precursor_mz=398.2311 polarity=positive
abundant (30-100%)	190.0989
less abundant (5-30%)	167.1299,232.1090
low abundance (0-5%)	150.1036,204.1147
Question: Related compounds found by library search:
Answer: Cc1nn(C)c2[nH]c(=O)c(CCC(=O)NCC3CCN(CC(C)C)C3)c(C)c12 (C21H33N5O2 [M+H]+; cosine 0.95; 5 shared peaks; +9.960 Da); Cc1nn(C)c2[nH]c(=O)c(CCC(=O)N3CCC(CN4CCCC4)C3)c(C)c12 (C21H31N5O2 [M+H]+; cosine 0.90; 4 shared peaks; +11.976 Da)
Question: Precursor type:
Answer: [M+H]+
Question: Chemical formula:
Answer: C20H27N7O2
Question: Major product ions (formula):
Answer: 232.1090 C12H14N3O2+, 190.0989 C10H12N3O+, 167.1299 C8H15N4+
Question: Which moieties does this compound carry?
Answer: amide, pyridine, pyrazole, pyrimidine
Question: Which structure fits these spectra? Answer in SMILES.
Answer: Cc1cc(CNC(=O)CCc2c(C)c3c(C)nn(C)c3[nH]c2=O)nc(N(C)C)n1
Question: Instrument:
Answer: Bruker timsTOF Pro 2
Question: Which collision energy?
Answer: 40 eV
Question: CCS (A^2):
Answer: 201.6
